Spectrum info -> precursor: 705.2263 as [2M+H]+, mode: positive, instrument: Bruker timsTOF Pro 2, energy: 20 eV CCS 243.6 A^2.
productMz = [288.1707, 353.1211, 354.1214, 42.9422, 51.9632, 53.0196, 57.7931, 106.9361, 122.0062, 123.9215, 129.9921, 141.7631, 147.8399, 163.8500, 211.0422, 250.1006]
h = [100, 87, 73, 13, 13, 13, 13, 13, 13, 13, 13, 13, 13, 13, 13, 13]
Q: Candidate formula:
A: C16H20N2O5S
Q: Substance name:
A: 1-[(1-benzoylazetidin-3-yl)sulfonyl]piperidine-3-carboxylic acid
Q: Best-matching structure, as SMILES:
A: O=C(O)C1CCCN(S(=O)(=O)C2CN(C(=O)c3ccccc3)C2)C1
